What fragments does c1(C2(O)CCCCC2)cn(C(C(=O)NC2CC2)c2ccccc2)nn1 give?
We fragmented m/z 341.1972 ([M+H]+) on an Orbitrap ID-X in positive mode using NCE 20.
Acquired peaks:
No.,m/z,Rel. Int. [%],Annotation
1,103.0542,29,C8H7+
2,129.0699,40,
3,131.0492,8,C9H7O+
4,146.0965,100,C10H12N+
5,174.0916,12,C11H12NO+
6,195.1171,11,
7,210.1282,8,
8,212.1438,82,
